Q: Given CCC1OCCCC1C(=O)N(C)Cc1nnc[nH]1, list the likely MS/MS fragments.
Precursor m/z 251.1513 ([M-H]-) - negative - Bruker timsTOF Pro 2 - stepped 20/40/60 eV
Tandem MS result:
'111.068','18' "C4H7N4-"
'140.108','23' "C8H14NO-"
'170.119','37' "C9H16NO2-"
'251.151','100' "C12H19N4O2-"
CCS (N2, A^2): 169.4
